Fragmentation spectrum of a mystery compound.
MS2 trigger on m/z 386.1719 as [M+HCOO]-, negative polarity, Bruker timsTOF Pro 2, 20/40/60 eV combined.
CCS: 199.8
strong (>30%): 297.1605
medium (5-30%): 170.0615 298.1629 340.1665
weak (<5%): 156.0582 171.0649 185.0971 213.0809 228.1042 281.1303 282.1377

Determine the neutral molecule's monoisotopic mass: 341.1739
What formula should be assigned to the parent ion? C20H24N3O5-
Deduce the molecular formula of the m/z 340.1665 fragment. C19H22N3O3-
So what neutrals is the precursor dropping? CH2O2 (formic acid from the adduct) to 340.1665
Which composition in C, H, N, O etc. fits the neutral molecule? C19H23N3O3
What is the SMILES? COc1ccc2cc(CNC(=O)C3CCCN(C(N)=O)C3)ccc2c1
